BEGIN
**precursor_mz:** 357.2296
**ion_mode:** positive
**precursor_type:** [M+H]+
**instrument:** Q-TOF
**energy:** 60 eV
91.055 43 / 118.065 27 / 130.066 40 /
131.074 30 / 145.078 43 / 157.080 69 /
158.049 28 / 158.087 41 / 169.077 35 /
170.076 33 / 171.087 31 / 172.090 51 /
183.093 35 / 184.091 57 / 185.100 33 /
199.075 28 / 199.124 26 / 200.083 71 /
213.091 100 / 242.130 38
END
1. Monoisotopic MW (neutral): 356.2212
2. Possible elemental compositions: C20H28N4O2 (+3.1 ppm), C12H33ClN8S (-4.0 ppm), C15H29ClN8 (+5.5 ppm); 34 CHNOPSFCl formulas within 10 ppm
3. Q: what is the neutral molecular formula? C20H28N4O2
4. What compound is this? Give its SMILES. C(CC)c1c(NC(=O)NC2CCCOCC2)cnn1-c1cccc(C)c1
